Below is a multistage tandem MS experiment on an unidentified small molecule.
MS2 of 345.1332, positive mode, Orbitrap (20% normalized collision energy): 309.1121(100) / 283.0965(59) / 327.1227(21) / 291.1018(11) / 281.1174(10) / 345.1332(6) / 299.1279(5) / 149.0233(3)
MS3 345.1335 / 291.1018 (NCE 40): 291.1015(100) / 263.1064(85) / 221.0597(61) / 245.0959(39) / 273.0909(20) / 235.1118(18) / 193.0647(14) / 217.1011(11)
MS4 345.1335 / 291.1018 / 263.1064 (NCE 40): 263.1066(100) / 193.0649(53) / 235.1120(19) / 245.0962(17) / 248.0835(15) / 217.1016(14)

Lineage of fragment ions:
C19H21O6+, minus H6O3 gives C19H15O3+, minus CO gives C18H15O2+
Ion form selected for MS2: [M+H]+. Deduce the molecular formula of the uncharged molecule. C19H20O6. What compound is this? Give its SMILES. CC1CC(=O)C2=C(C1)CC(O)C1(O)C2C(=O)c2cccc(O)c2C1O. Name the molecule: Elmycin A.
